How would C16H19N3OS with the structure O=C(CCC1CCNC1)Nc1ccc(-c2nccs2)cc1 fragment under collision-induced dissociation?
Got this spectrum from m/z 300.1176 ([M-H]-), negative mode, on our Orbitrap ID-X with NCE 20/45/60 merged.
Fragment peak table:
300.1175=1.00 [C16H18N3OS-]|175.0328=0.67 [C9H7N2S-]|117.0453=0.38|242.1292=0.08|56.9800=0.02
